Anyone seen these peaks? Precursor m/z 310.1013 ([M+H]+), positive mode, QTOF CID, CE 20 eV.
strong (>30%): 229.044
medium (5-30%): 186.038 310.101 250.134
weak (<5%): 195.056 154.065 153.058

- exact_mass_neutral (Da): 309.0936
- The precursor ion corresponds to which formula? C17H16N3OS+
- Identify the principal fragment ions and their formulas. 229.044 C12H9N2OS+; 195.056 C12H7N2O+
- m/z 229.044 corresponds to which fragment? C12H9N2OS+
- To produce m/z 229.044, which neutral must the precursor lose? C5H7N
- What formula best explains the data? C17H15N3OS
- Total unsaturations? 12
- Functional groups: nitrile, thioether, benzene ring
- Structure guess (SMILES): CC(CCC#N)Sc1nnc(-c2ccc3ccccc3c2)o1
- Common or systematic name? 4-{[5-(naphthalen-2-yl)-1,3,4-oxadiazol-2-yl]sulfanyl}pentanenitrile
